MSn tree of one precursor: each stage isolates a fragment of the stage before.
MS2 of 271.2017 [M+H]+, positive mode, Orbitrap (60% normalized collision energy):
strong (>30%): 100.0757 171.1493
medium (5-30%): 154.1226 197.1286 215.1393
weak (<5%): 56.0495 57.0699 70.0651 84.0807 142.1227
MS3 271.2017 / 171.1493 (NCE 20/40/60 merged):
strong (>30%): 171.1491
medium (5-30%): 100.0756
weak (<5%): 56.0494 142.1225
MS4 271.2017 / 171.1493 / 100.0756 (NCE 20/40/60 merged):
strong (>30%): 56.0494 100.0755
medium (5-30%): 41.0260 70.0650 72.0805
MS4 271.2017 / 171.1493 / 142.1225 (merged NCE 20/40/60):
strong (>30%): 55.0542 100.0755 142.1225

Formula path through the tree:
C14H27N2O3+, minus C5H8O2 gives C9H19N2O+, minus C4H9N gives C5H10NO+
C14H27N2O3+, minus C5H8O2 gives C9H19N2O+, minus CH3N gives C8H16NO+
{"formula": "C14H26N2O3", "smiles": "CC(C)(C)OC(=O)N1CC(CCN2CCOCC2)C1"}
